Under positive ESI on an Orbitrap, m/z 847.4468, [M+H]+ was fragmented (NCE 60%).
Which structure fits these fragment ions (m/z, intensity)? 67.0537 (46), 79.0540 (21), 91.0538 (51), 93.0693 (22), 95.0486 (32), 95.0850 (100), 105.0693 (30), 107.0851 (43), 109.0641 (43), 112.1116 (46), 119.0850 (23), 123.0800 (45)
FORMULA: C46H62N4O11
SMILES: COC1C=COC2(C)Oc3c(C)c(O)c4c(c3C2=O)C2=NC3(CCN(CC(C)C)CC3)NC2=C(NC(=O)C(C)=CC=CC(C)C(O)C(C)C(O)C(C)C(OC(C)=O)C1C)C4=O
NAME: Rifabutin
